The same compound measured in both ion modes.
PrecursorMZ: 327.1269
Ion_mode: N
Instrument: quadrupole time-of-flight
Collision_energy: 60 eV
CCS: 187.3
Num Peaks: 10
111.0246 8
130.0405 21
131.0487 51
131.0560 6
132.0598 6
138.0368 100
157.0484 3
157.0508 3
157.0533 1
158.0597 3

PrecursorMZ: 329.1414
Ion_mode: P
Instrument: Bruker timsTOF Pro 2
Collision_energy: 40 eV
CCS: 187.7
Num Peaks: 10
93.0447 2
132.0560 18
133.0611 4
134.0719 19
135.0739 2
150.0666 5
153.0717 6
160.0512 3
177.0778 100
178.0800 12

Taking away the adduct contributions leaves 328.1342 from 327.1269 as [M-H]-, 328.1341 from 329.1414 as [M+H]+.
Elemental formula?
C17H17FN4O2
Assigned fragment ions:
from the [M-H]- precursor, 131.0487 C9H7O-, 130.0405 C7H4N3-, 111.0246 C6H4FO-
Connectivity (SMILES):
COc1ccc(C(C)NC(=O)c2cnc3[nH]c(C)nc3c2)cc1F
